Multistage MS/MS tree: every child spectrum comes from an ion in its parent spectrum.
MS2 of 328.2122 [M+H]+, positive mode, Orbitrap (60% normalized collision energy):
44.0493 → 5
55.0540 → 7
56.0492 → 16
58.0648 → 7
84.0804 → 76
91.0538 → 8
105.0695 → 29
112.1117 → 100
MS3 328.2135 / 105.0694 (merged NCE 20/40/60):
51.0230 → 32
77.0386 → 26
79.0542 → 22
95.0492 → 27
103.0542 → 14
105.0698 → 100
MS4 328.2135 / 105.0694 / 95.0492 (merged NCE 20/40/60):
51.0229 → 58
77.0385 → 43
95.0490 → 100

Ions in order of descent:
C18H26N5O+, minus C10H17N5O gives C8H9+
1. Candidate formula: C18H25N5O
2. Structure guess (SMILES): CCN1CCCC(NC(=O)c2cn(CCc3ccccc3)nn2)C1
